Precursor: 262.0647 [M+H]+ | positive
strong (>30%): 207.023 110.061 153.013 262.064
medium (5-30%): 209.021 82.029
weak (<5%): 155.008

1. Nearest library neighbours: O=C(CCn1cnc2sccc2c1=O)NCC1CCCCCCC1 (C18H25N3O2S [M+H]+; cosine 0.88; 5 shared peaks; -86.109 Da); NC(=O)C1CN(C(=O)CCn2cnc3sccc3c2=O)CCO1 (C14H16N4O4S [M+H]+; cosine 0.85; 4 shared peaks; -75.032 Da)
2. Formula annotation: C12H11N3O2S
3. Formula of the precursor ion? C12H12N3O2S+
4. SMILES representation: C#CCNC(=O)CCn1cnc2sccc2c1=O
5. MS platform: Bruker timsTOF Pro 2
6. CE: 20 eV
7. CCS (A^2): 157.9
